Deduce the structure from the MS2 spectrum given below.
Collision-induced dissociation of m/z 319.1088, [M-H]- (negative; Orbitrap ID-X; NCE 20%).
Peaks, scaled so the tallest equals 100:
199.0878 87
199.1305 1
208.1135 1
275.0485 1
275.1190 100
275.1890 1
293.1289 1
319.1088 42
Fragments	275.1190 C18H15N2O-, 199.0878 C12H11N2O-
Formula	C19H16N2O3
Smiles	Cc1nc(=O)c(-c2ccccc2)c(C)n1-c1cccc(C(=O)O)c1
